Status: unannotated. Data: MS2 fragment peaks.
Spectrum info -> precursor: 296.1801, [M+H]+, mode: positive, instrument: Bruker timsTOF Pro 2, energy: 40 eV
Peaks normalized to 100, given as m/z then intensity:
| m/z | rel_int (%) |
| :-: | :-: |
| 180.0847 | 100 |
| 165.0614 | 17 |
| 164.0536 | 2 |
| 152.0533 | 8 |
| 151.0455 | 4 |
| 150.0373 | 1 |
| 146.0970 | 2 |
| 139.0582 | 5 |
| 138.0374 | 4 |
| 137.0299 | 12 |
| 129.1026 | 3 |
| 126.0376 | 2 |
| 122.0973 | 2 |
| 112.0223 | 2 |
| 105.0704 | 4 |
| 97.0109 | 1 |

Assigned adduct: [M+H]+. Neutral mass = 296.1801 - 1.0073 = 295.1728 Da.
How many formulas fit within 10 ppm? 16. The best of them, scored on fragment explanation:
C15H25N3OS +3.4 ppm, 100%
C8H22FN9S +8.6 ppm, 88%
C12H21N7O2 -9.7 ppm, 7%
best_formula=C15H25N3OS ppm_error=+3.4 rdbe=5
Identify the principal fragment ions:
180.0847 C10H14NS+, loss of C5H12N2O
165.0614 C9H11NS+, loss of C6H15N2O
152.0533 C8H10NS+, loss of C7H16N2O
151.0455 C8H9NS+, loss of C7H17N2O
138.0374 C7H8NS+, loss of C8H18N2O
137.0299 C7H7NS+, loss of C8H19N2O
129.1026 C6H13N2O+, loss of C9H13NS
Annotation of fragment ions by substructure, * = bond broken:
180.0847 *Cc1nc2c(s1)CC(C)(C)CC2
165.0614 *c1nc2c(s1)CC(C)(C)CC2
129.1026 *CN(C)CC(=O)N(C)C
The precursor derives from 2-{[(6,6-dimethyl-4,5,6,7-tetrahydro-1,3-benzothiazol-2-yl)methyl](methyl)amino}-N,N-dimethylacetamide (C15H25N3OS), SMILES CN(CC(=O)N(C)C)Cc1nc2c(s1)CC(C)(C)CC2.
Caveat: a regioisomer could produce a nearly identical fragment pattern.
